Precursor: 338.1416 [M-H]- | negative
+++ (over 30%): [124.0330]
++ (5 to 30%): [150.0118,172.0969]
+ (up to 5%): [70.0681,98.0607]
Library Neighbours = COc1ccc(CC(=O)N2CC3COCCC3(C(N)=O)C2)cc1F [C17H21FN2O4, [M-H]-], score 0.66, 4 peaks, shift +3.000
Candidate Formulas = C17H22FNO5 (+2.0 ppm), C15H22ClN5O2 (+7.9 ppm), C15H30ClNOS2 (+9.3 ppm); 45 CHNOPSFCl formulas within 10 ppm
Formula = C17H22FNO5
Smiles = COc1ccc(CC(=O)N(CCC(=O)O)CC2CCCO2)cc1F
Instrument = Bruker timsTOF Pro 2
Collision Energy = 60 eV
Ccs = 184.5
